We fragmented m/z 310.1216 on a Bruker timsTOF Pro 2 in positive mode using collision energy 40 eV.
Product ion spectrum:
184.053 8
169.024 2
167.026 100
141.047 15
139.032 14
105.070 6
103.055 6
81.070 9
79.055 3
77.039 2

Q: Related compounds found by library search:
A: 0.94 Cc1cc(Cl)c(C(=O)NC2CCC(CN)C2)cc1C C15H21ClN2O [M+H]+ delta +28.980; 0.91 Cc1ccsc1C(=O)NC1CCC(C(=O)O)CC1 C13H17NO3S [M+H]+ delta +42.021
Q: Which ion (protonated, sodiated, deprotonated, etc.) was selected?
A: [M+H]+
Q: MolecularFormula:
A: C16H20ClNO3
Q: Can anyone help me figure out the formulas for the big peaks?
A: 184.053 C9H11ClNO+, 167.026 C9H8ClO+, 141.047 C8H10Cl+, 139.032 C8H8Cl+, 81.070 C6H9+
Q: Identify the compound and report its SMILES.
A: c1(C)cc(C(=O)NC2CCC(C(=O)O)CC2)c(Cl)cc1C
Q: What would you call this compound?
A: 4-(2-chloro-4,5-dimethylbenzamido)cyclohexane-1-carboxylic acid
